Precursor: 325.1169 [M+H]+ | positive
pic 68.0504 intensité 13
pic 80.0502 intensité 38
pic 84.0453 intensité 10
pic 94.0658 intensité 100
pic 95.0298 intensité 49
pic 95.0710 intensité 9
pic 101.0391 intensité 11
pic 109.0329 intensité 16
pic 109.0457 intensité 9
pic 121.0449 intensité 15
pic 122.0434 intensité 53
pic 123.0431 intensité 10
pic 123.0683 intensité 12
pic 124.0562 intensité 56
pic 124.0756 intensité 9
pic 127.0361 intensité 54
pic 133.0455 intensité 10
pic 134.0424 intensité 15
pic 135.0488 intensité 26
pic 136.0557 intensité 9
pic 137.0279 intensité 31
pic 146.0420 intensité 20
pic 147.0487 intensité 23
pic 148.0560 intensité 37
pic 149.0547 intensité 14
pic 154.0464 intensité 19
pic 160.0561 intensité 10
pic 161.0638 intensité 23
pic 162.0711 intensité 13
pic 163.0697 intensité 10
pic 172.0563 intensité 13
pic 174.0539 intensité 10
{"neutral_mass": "324.1086", "candidate_formulas": "C9H15F3N8S (+1.2 ppm), C16H15F3N2O2 (+3.3 ppm), C13H19ClF6 (+5.2 ppm); 61 CHNOPSFCl formulas within 10 ppm", "formula": "C16H15F3N2O2", "smiles": "n1c(C2CC2)oc(C(=O)N(CC(F)F)c2ccc(F)cc2)c1C", "instrument": "Bruker timsTOF Pro 2", "collision_energy": "60 eV", "ccs": "170.2"}
